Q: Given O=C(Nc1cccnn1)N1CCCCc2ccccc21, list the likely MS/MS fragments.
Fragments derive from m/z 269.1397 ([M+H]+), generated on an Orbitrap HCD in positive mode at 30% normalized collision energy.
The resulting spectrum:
(118.0651 9) (C8H8N+), (122.0349 25) (C5H4N3O+), (132.0444 87) (C8H6NO+), (146.0601 33) (C9H8NO+), (146.0965 18) (C10H12N+), (148.1121 30) (C10H14N+), (174.0915 100) (C11H12NO+), (269.1401 28) (C15H17N4O+)
